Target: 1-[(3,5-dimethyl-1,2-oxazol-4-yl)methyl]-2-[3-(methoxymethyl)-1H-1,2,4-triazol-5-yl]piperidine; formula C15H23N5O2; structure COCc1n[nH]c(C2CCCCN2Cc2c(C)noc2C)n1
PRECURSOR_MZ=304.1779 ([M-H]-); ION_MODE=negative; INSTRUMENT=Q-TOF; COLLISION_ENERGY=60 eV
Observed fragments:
strong (>30%): 195.125 [C9H15N4O-] 164.106 [C10H14NO-] 138.067 [C6H8N3O-] 137.046 [C5H5N4O-] 108.056 [C5H6N3-]
medium (5-30%): 193.109 [C9H13N4O-] 165.114 [C8H13N4-] 165.077 [C7H9N4O-] 163.097 [C8H11N4-] 151.075 135.067 [C6H7N4-] 134.060 [C8H8NO-] 125.059 123.056 [C6H7N2O-] 121.064 107.049 106.042 [C5H4N3-] 106.028 [C6H4NO-] 95.048 [C6H7O-] 82.041 [C3H4N3-]
